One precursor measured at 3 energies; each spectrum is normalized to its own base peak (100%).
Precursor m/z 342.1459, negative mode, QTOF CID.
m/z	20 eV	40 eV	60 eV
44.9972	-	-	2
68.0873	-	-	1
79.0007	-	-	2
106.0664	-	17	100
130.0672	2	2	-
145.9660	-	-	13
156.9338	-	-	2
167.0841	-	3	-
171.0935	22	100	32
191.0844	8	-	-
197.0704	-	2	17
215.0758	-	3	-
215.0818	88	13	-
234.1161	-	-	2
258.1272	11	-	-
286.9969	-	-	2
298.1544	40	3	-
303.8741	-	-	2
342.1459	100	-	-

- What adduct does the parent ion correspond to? [M-H]-
- Provide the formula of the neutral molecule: C18H21N3O4
- Structure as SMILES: Cc1ccccc1-n1ncc(C(=O)N2CCOC(CC(=O)O)C2)c1C
